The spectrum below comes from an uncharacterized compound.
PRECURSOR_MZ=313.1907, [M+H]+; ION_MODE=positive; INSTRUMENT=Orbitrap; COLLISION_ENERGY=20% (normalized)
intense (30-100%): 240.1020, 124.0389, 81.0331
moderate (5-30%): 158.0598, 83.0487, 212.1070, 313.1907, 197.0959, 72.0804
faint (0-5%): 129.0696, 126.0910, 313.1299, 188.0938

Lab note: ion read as [M+H]+, so M = 313.1907 - 1.0073 = 312.1834 Da.
Within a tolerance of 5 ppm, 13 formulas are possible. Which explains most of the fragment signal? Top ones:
C19H24N2O2 -1.1 ppm, 100%
C10H26FN6O2P -1.5 ppm, 49%
C11H26ClFN6O -2.1 ppm, 42%
C12H21FN8O +3.8 ppm, 36%
C16H25FN2O3 -4.8 ppm, 51%
The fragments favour C19H24N2O2 (-1.1 ppm; RDBE 9).
Formulas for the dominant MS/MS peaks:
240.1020 C15H14NO2+, loss of diethylamine (C4H11N)
212.1070 C14H14NO+, loss of C5H11NO
158.0598 C10H8NO+, loss of C9H17NO
126.0910 C7H12NO+, loss of C12H13NO
124.0389 C6H6NO2+, loss of C13H19N
83.0487 C5H7O+, loss of C14H18N2O
81.0331 C5H5O+, loss of C14H20N2O
72.0804 C4H10N+, loss of C15H15NO2
Substructures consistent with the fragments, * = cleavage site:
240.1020 *Cc1ccc(C(=O)NC2Cc3ccccc3C2)o1
158.0598 *C(=O)NC1Cc2ccccc2C1
124.0389 *Cc1ccc(C(=O)N*)o1
83.0487 *Cc1ccc(*)o1
Candidate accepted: CCN(CC)Cc1ccc(C(=O)NC2Cc3ccccc3C2)o1, C19H24N2O2.
